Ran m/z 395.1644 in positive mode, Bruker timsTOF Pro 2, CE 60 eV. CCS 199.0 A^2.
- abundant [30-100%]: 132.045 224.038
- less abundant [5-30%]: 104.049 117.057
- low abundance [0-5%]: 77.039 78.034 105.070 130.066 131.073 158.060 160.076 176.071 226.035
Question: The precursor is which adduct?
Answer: [M+H]+
Question: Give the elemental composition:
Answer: C19H26N2O5S
Question: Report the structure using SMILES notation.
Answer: CC1CN(C(=O)c2ccc(N3CCCS3(=O)=O)cc2)CC2(CCOCC2)O1
